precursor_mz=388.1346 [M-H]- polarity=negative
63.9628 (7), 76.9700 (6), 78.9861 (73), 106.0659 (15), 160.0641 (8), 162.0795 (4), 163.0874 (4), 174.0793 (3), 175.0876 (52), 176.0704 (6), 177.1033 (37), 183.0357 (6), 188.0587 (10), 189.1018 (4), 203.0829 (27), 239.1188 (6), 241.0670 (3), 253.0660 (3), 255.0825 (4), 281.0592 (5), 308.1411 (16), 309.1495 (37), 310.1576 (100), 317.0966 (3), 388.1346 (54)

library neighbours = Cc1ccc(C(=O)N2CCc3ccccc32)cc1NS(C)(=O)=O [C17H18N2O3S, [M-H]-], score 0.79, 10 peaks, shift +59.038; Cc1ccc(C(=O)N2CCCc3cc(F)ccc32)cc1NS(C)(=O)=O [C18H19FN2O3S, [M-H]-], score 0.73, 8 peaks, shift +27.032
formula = C19H23N3O4S
fragments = 310.1576 C18H20N3O2-, 309.1495 C18H19N3O2-, 308.1411 C18H18N3O2-, 203.0829 C11H11N2O2-, 177.1033 C10H13N2O-, 175.0876 C10H11N2O-, 106.0659 C7H8N-, 78.9861 CH3O2S-
smiles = Cc1ccc(NC(=O)CN(C)C(=O)c2ccc(C)c(NS(C)(=O)=O)c2)cc1
instrument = Bruker timsTOF Pro 2
collision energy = 40 eV
ccs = 191.0
